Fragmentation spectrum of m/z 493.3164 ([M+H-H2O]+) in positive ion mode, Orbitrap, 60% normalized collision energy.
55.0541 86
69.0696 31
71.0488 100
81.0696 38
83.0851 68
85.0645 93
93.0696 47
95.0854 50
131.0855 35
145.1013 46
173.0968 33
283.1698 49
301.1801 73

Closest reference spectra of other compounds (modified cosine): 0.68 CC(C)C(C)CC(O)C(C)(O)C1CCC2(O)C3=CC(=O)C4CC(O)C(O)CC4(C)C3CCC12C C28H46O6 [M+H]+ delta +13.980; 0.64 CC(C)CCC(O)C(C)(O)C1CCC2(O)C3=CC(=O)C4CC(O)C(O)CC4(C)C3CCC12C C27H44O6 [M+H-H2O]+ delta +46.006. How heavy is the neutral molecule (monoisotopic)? 510.3193. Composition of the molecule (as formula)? C28H46O8. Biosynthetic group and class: Terpenoids; Steroids. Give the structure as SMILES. CC(CC(O)C(C)(O)C1CCC2(O)C3=CC(=O)C4CC(O)C(O)CC4(C)C3CCC12C)C(C)(O)CO. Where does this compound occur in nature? Chenopodium quinoa.
